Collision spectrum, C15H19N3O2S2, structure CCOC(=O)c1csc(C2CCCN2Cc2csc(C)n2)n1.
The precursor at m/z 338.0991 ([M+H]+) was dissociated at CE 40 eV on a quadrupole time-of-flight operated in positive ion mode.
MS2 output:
30-100%: 112.022 [C5H6NS+]; 181.080 [C9H13N2S+]
5-30%: 70.995
0-5%: 114.018; 183.078
Ion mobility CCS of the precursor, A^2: 173.2
